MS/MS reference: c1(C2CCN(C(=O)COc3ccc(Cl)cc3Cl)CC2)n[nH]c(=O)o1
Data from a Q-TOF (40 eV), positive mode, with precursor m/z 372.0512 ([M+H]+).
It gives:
168.0774	100	C7H10N3O2+
112.0758	45	C6H10NO+
154.0617	26	C6H8N3O2+
82.0652	17	C5H8N+
182.0926	15	C8H12N3O2+
170.0927	14	C7H12N3O2+
174.9721	12	C7H5Cl2O+
